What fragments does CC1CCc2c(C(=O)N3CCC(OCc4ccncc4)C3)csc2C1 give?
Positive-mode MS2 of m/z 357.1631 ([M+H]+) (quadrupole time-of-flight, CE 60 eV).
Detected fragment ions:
mz 91.055 intens 8
mz 92.051 intens 15
mz 97.011 intens 11
mz 105.070 intens 9
mz 115.055 intens 13
mz 117.071 intens 24
mz 123.027 intens 10
mz 135.027 intens 8
mz 136.035 intens 9
mz 149.043 intens 10
mz 151.058 intens 27
mz 179.053 intens 100
